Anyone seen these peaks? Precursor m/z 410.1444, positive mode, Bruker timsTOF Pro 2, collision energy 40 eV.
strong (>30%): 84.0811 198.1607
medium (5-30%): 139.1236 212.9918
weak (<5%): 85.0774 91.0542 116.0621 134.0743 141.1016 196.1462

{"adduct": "[M+H]+", "formula": "C19H28BrN3O2", "groups": "lactam, alcohol, tertiary amine, benzene ring, piperazine, aryl bromide", "smiles": "C1CN(C(C)(CO)c2ccc(Br)cc2)CCN1C1CCCN(C)C1=O"}
